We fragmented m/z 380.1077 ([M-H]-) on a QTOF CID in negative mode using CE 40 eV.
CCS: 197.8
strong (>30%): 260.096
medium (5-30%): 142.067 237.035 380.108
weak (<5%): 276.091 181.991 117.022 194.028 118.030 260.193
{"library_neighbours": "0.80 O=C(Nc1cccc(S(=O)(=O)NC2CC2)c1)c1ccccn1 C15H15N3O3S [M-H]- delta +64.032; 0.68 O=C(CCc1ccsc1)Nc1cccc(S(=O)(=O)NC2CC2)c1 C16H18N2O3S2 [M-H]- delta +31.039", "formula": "C20H19N3O3S", "smiles": "c1cccc2nc(C)cc(C(=O)Nc3ccc(S(=O)(=O)NC4CC4)cc3)c12"}
